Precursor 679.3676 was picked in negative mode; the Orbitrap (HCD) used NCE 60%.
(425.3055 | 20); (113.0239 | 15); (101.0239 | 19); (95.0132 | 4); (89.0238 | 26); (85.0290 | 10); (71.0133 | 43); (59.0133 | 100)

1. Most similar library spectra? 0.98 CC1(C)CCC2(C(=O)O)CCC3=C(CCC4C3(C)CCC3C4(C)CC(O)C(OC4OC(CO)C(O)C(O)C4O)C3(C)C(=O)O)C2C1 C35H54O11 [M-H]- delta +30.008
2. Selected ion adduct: [M-H]-
3. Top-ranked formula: C36H56O12
4. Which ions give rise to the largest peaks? 89.0238 C3H5O3-; 71.0133 C3H3O2-; 59.0133 C2H3O2-
5. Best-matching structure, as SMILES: CC1(C)CCC2(C(=O)O)CCC3(CO)C(=CCC4C5(C)CC(O)C(OC6OC(CO)C(O)C(O)C6O)C(C)(C(=O)O)C5CCC43C)C2C1
6. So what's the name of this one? Tenuifolin
